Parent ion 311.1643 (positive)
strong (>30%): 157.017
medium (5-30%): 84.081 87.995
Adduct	[M+H]+
Formula	C15H23ClN4O
Name	1-(4-chloro-1,5-dimethyl-1H-pyrazole-3-carbonyl)-2-(pyrrolidin-3-yl)piperidine
Smiles	C1CCCN(C(=O)c2nn(C)c(C)c2Cl)C1C1CCNC1
Instrument	Bruker timsTOF Pro 2
Collision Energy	60 eV
